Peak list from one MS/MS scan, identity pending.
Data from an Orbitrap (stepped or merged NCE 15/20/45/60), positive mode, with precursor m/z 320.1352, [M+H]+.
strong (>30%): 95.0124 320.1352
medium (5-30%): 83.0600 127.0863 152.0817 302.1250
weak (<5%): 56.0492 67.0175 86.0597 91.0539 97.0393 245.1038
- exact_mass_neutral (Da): 319.1281
- Formula, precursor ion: C14H18N5O4+
- Identify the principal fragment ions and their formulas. 302.1250 C14H16N5O3+, 95.0124 C5H3O2+, 86.0597 C4H8NO+
- Determine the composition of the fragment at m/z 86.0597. C4H8NO+
- Losses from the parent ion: H2O (water) to 302.1250
- Best-fit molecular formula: C14H17N5O4
- Hydrogen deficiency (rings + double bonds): 9
- Functional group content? amide, methoxy, aniline nitrogen, morpholine, furan
- Annotation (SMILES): COc1nc(CNC(=O)c2ccoc2)nc(N2CCOCC2)n1
